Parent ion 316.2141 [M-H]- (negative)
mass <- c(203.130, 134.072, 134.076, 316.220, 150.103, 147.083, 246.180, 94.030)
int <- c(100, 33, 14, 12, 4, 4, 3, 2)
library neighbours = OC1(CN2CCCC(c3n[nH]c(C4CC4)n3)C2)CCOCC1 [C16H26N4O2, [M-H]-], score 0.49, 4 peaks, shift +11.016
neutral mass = 317.2216
formula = C17H27N5O
smiles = CCN(C(=O)CN1CCC(c2n[nH]c(C3CC3)n2)CC1)C1CC1
instrument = Bruker timsTOF Pro 2
collision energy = 40 eV
ccs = 185.5
